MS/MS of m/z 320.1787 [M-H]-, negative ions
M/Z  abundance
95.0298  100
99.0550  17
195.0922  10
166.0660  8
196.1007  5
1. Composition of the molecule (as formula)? C17H24FN3O2
2. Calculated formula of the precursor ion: C17H23FN3O2-
3. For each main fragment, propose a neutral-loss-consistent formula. 99.0550 C4H7N2O-, 95.0298 C6H4F-
4. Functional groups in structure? amide; tertiary amine; benzene ring; pyrrolidine; aryl fluoride
5. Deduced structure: CC(NC(=O)CNC(=O)CN1CCCC1C)c1ccc(F)cc1
6. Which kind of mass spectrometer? Bruker timsTOF Pro 2
7. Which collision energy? 60 eV
8. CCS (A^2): 180.2
